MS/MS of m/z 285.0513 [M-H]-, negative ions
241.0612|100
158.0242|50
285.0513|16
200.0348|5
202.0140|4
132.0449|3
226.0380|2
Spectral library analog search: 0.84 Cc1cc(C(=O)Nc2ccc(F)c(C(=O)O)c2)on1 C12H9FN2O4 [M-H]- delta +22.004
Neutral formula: C14H10N2O5
Assign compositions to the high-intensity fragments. 241.0612 C13H9N2O3-, 202.0140 C10H4NO4-, 158.0242 C9H4NO2-, 132.0449 C8H6NO-
Give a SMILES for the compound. Cc1cc(C(=O)Nc2ccc3oc(C(=O)O)cc3c2)on1
Instrument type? Orbitrap ID-X
Collision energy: NCE 15
